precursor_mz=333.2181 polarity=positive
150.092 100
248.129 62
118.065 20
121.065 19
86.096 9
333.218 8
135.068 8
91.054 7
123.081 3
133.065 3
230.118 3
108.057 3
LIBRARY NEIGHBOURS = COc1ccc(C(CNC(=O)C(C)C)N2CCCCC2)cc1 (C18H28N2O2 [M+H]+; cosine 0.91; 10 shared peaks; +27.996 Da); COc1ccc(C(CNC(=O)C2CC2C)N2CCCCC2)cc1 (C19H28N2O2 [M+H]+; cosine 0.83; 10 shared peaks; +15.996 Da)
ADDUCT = [M+H]+
FORMULA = C19H28N2O3
NEUTRAL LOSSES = C5H11N (piperidine) to 248.129
SMILES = COc1ccc(C(CNC(=O)C2(O)CCC2)N2CCCCC2)cc1
INSTRUMENT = Bruker timsTOF Pro 2
COLLISION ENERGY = stepped 20/40/60 eV
CCS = 183.7
